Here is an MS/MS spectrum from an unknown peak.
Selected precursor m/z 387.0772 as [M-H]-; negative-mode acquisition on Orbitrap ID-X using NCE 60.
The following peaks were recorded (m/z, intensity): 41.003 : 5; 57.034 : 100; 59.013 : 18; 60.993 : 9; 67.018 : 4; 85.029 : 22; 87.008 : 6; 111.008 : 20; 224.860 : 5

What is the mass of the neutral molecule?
388.0844
Precursor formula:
C18H21Cl2O5-
Fragmentation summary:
111.008 C5H3O3-; 87.008 C3H3O3-; 85.029 C4H5O2-; 67.018 C4H3O-; 59.013 C2H3O2-; 57.034 C3H5O-; 41.003 C2HO-
Any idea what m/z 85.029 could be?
C4H5O2-
Interpret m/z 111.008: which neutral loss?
C13H18Cl2O2
Which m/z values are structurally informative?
59.013 = acetate or sugar cross-ring ion
What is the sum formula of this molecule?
C18H22Cl2O5
Ring/double-bond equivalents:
7
Substructures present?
carboxylic acid; lactone; alcohol; benzene ring; aryl chloride
SMILES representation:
O=C(O)CC1(O)CC(CCCCCCc2ccc(Cl)cc2Cl)OC1=O
